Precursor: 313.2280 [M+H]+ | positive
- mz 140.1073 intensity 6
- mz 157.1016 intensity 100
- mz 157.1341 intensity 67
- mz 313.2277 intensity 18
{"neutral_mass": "312.2202", "formula": "C20H28N2O", "groups": "amide, secondary amine, benzene ring", "smiles": "CC(=O)NC1CCC(NC2CC3CCCc4cccc2c43)CC1", "name": "N-{4-[(1,2,2a,3,4,5-hexahydroacenaphthylen-1-yl)amino]cyclohexyl}acetamide", "instrument": "Bruker timsTOF Pro 2", "collision_energy": "20 eV", "ccs": "178.4"}
